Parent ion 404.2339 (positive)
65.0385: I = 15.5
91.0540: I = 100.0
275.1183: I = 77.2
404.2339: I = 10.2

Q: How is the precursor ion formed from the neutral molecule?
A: [M+H]+
Q: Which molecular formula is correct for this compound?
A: C25H29N3O2
Q: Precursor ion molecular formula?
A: C25H30N3O2+
Q: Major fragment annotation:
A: 275.1183 C18H15N2O+, 91.0540 C7H7+, 65.0385 C5H5+
Q: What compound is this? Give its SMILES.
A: Cc1ccc(-c2nn(Cc3ccccc3)cc2C(=O)N2CCCC(C)(CO)C2)cc1
Q: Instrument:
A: Orbitrap ID-X, MSn scans merged into one pseudo-MS2
Q: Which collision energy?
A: NCE 20/30/40/60 merged
